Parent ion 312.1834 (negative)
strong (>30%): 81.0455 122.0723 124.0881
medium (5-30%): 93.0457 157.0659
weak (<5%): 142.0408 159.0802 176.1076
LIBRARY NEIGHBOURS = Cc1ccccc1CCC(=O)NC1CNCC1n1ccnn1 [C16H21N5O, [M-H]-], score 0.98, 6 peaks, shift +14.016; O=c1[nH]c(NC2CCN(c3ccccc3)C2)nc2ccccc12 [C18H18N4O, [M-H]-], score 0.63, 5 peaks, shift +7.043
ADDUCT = [M-H]-
CANDIDATE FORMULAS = C17H23N5O (+1.3 ppm), C13H28FNO6 (+1.9 ppm), C11H25F2N5O3 (-6.0 ppm), C14H29F2NO2S (+6.3 ppm), C17H28FNOS (+9.9 ppm); 18 CHNOPSFCl formulas within 10 ppm
FORMULA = C17H23N5O
PRECURSOR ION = C17H22N5O-
FRAGMENTS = 124.0881 C6H10N3-; 122.0723 C6H8N3-; 81.0455 C4H5N2-
GROUPS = amide, secondary amine, benzene ring, pyrrolidine
NAME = 3-(2,4-dimethylphenyl)-N-[(3R,4S)-4-(1H-1,2,3-triazol-1-yl)pyrrolidin-3-yl]propanamide
SMILES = Cc1cc(C)ccc1CCC(=O)NC1CNCC1n1ccnn1
INSTRUMENT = Bruker timsTOF Pro 2
COLLISION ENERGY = 40 eV
CCS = 179.5
